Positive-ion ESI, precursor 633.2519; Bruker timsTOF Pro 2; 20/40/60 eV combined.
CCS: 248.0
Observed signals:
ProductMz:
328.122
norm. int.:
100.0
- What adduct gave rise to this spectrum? [2M+Na]+
- Neutral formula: C14H19N5OS
